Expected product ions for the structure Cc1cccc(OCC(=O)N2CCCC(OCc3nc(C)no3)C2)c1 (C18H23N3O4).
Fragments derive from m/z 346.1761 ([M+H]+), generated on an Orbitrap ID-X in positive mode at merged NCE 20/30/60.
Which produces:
70.0648 : 15 (C4H8N+), 82.0648 : 12 (C5H8N+), 83.0725 : 14 (C5H9N+), 84.0804 : 56 (C5H10N+), 91.0538 : 44 (C7H7+), 93.0695 : 40 (C7H9+),
96.0804 : 31 (C6H10N+), 109.0643 : 34 (C7H9O+), 112.1118 : 79 (C7H14N+), 119.0600 : 21 (C7H7N2+), 121.0644 : 67 (C8H9O+), 125.0832 : 10 (C7H11NO+),
204.1385 : 62 (C13H18NO+), 210.1239 : 14 (C10H16N3O2+), 232.1337 : 43 (C14H18NO2+), 346.1773 : 100 (C18H24N3O4+)
